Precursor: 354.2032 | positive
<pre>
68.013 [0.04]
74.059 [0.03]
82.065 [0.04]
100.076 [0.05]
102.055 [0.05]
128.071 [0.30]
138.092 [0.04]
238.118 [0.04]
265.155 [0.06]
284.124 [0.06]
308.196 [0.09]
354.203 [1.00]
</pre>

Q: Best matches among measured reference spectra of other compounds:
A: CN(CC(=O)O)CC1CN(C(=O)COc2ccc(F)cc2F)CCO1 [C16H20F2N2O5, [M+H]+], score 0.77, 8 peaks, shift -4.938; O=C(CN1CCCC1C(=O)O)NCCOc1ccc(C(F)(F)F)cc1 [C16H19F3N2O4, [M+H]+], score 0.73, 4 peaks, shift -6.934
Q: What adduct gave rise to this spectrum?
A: [M+H]+
Q: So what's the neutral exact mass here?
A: 353.1951
Q: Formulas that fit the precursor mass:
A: C15H32NO6P (-2.3 ppm), C17H27N3O5 (+2.4 ppm), C18H28FN3OS (+6.3 ppm), C14H31N3O5S (-7.1 ppm), C14H29ClFN5O2 (-9.8 ppm); 35 CHNOPSFCl formulas within 10 ppm
Q: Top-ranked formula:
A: C17H27N3O5
Q: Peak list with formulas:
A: 308.196 C16H26N3O3+; 284.124 C12H18N3O5+; 265.155 C14H21N2O3+; 238.118 C11H16N3O3+; 128.071 C6H10NO2+; 102.055 C4H8NO2+; 100.076 C5H10NO+; 68.013 C3H2NO+
Q: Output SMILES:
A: CCC(CC)c1cc(C(=O)N2CCOC(CN(C)CC(=O)O)C2)on1
Q: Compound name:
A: 2-[methyl({4-[3-(pentan-3-yl)-1,2-oxazole-5-carbonyl]morpholin-2-yl}methyl)amino]acetic acid
Q: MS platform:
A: Bruker timsTOF Pro 2
Q: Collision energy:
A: 20/40/60 eV combined
Q: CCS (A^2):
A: 188.5
